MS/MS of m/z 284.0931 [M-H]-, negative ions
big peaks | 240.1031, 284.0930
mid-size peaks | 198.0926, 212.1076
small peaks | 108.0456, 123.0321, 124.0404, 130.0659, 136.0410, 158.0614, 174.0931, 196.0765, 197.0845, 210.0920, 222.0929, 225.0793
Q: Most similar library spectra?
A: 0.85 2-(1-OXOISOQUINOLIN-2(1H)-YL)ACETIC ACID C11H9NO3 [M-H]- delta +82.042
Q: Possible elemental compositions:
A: C8H17ClFN5O3 (-0.1 ppm), C7H17FN5O4P (+0.6 ppm), C16H15NO4 (+0.9 ppm); 31 CHNOPSFCl formulas within 10 ppm
Q: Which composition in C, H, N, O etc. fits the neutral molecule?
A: C16H15NO4
Q: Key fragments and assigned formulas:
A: 240.1031 C15H14NO2-; 212.1076 C14H14NO-; 210.0920 C14H12NO-; 198.0926 C13H12NO-
Q: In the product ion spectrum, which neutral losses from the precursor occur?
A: CO2 (carbon dioxide) to 240.1031
Q: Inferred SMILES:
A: Cc1occc1C(=O)N1Cc2ccccc2CC1C(=O)O
Q: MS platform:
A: Bruker timsTOF Pro 2
Q: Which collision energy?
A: 20 eV
Q: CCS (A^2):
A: 168.4
